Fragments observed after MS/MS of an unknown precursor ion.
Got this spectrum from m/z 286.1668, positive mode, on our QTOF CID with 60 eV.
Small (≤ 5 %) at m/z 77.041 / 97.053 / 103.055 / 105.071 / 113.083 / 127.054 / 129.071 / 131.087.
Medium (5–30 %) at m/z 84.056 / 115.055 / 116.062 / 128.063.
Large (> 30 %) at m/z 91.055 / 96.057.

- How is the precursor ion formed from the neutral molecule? [M+H]+
- Mass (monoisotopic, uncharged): 285.1590
- Which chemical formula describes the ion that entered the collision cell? C15H20N5O+
- Main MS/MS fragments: 129.071 C10H9+, 128.063 C10H8+, 116.062 C9H8+, 115.055 C9H7+, 113.083 C4H9N4+, 96.057 C4H6N3+, 91.055 C7H7+, 84.056 C3H6N3+
- Which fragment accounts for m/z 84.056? C3H6N3+
- Empirical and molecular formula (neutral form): C15H19N5O
- SMILES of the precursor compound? C(NC(=O)NCC1CC1c1ccccc1)c1nc(C)n[nH]1
